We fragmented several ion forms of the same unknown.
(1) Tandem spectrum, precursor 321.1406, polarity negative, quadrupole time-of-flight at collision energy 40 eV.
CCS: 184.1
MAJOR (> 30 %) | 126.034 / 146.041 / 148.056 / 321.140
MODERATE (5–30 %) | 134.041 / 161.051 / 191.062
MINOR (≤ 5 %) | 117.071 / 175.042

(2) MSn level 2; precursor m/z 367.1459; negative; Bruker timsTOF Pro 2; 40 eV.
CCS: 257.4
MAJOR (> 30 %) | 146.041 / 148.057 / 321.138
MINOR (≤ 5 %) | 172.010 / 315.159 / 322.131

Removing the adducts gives 322.1479 from 321.1406 as [M-H]-; 322.1477 from 367.1459 as [M+HCOO]-.
formula: C20H19FN2O
fragments: from the [M-H]- precursor, 161.051 C9H6FN2-; 148.056 C9H7FN-; 146.041 C9H5FN-; 134.041 C8H5FN-; 126.034 C9H4N-
smiles: O=C(Cc1c[nH]c2ccc(F)cc12)NCC1(c2ccccc2)CC1
